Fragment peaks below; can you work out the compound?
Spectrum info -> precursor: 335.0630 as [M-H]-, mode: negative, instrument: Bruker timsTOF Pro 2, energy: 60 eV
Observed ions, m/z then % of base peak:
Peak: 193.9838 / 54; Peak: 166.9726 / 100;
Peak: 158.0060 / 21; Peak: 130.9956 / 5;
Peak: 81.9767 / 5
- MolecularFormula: C16H17ClN2O2S
- What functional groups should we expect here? carboxylic acid; tertiary amine; benzene ring; piperidine; thiazole; aryl chloride
- Assigned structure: O=C(O)C1CCN(Cc2nc(-c3cccc(Cl)c3)cs2)CC1
